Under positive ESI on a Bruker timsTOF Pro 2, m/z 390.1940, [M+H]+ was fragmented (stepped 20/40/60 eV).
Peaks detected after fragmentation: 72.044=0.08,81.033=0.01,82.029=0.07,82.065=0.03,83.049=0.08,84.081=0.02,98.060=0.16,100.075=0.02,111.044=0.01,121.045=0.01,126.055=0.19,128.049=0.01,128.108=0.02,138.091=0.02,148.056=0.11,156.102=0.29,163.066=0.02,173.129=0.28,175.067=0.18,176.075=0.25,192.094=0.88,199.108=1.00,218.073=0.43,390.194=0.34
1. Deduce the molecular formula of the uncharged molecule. C19H24FN5O3
2. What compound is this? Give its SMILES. CN(C)C(=O)C1CCC(CNC(=O)NCc2ccc(-n3ccnc3)c(F)c2)O1
